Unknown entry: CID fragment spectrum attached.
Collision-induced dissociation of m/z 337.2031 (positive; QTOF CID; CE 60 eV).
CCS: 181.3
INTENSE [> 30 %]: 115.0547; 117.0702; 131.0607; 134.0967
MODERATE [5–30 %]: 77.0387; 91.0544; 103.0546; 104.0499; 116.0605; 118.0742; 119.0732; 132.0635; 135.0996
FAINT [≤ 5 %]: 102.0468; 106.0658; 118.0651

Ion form [M+H]+; neutral M computed as 337.2031 - 1.0073 = 336.1958.
Elemental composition C20H24N4O (+2.4 ppm, RDBE 11), picked from 25 formulas within 10 ppm.
Fragment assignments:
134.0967 C9H12N+, loss of C11H13N3O
131.0607 C8H7N2+, loss of C12H18N2O
117.0702 C9H9+, loss of C11H16N4O
115.0547 C9H7+, loss of C11H18N4O
91.0544 C7H7+, loss of C13H18N4O; benzyl/tropylium
These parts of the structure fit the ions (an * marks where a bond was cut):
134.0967 *C(c1ccccc1)N(C)C
131.0607 *Cc1ccc2cn[nH]c2c1
117.0702 *C(C)C(*)c1ccccc1
115.0547 *C(C)C(*)c1ccccc1
So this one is N-[1-(dimethylamino)-1-phenylpropan-2-yl]-2-(1H-indazol-6-yl)acetamide, C20H24N4O, with SMILES CC(NC(=O)Cc1ccc2cn[nH]c2c1)C(c1ccccc1)N(C)C.
